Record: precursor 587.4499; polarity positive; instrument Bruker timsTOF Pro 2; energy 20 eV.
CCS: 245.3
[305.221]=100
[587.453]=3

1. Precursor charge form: [2M+Na]+
2. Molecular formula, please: C16H30N2O2
3. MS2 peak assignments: 305.221 C16H30N2NaO2+
